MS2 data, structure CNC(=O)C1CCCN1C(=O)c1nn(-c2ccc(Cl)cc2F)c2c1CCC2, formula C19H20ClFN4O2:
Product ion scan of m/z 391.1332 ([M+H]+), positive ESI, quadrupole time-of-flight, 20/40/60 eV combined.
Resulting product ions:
169.0096 : 11
235.0443 : 3
263.0398 : 100
332.0968 : 42
360.0919 : 10
Collision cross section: 195.2
